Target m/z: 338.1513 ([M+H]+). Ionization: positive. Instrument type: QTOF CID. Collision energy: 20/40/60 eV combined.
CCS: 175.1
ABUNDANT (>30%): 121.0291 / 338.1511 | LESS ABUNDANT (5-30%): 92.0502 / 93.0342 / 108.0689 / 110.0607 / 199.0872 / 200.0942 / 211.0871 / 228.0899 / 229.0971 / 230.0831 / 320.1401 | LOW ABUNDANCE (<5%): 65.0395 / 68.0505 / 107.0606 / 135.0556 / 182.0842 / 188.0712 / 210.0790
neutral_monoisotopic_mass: 337.1426
Which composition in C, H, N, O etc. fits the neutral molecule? C19H19N3O3
Formula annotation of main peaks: 230.0831 C13H12NO3+, 211.0871 C13H11N2O+, 121.0291 C7H5O2+, 93.0342 C6H5O+, 92.0502 C6H6N+
Enter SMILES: Cc1ccc(NC(=O)c2cccc(OCc3c(C)noc3C)c2)nc1
Structure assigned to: 3-[(3,5-dimethyl-1,2-oxazol-4-yl)methoxy]-N-(5-methylpyridin-2-yl)benzamide
